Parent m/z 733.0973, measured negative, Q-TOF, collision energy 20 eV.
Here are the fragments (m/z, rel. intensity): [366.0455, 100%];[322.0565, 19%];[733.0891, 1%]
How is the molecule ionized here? [2M-H]-. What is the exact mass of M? 367.0526. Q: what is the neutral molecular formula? C16H14FNO6S. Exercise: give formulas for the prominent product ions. 366.0455 C16H13FNO6S-.
